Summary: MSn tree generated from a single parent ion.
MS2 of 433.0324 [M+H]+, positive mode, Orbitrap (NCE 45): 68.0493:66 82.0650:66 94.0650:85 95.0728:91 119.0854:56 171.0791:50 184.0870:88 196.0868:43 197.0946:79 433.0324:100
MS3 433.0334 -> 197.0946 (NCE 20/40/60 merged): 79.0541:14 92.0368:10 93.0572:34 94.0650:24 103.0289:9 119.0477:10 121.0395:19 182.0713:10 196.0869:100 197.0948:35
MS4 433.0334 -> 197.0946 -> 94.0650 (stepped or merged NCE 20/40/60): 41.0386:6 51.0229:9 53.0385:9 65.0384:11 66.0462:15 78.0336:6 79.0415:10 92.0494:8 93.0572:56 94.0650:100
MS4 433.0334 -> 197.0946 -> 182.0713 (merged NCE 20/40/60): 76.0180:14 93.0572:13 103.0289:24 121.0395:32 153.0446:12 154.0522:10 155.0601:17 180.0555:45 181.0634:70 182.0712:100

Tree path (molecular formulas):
C18H18BrN4O2S+ -(C6H7BrNO2S)-> C12H11N3+ -(C6H3N2)-> C6H8N+
C18H18BrN4O2S+ -(C6H7BrNO2S)-> C12H11N3+ -(CH3)-> C11H8N3+
Question: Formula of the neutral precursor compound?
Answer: C18H17BrN4O2S
Question: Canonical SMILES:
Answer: N#Cc1ccc(N2CC3CN(S(=O)(=O)c4ccccc4Br)CC3C2)nc1
